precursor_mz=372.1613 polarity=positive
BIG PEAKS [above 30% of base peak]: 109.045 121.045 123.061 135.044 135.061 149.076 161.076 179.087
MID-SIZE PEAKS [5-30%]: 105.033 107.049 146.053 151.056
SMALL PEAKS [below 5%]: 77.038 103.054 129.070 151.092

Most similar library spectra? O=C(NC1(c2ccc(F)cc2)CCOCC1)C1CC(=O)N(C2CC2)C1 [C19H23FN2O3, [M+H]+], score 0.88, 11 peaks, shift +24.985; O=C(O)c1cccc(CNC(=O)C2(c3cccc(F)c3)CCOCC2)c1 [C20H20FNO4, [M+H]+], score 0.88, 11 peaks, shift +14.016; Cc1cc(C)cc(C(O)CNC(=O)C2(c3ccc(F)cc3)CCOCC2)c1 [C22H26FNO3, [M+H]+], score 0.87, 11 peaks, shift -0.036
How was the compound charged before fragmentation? [M+H]+
Provide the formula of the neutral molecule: C21H22FNO4
Precursor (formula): C21H23FNO4+
Identify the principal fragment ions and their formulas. 179.087 C11H12FO+, 161.076 C11H10F+, 149.076 C10H10F+, 135.061 C9H8F+, 135.044 C8H7O2+, 123.061 C8H8F+, 121.045 C8H6F+, 109.045 C7H6F+
Propose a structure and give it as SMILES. N(C)(Cc1ccc(C(=O)O)cc1)C(=O)C1(c2ccc(F)cc2)CCOCC1
Instrument: Bruker timsTOF Pro 2
Energy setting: 40 eV
Collision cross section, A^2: 186.2
